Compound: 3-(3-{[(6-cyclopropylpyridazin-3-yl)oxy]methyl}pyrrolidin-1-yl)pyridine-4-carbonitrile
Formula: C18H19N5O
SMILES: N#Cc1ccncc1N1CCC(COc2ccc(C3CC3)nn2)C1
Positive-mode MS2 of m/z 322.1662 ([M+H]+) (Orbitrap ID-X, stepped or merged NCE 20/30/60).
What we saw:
- 55.054/22 C4H7+
- 67.054/2 C5H7+
- 121.039/2 C6H5N2O+
- 130.040/13 C7H4N3+
- 132.055/7 C7H6N3+
- 137.071/4 C7H9N2O+
- 144.055/3 C8H6N3+
- 158.071/5 C9H8N3+
- 159.091/2 C10H11N2+
- 168.068/2 C11H8N2+
- 169.076/12 C11H9N2+
- 170.071/4 C10H8N3+
- 171.079/5 C10H9N3+
- 184.087/2 C11H10N3+
- 186.103/100 C11H12N3+
- 322.166/38 C18H20N5O+
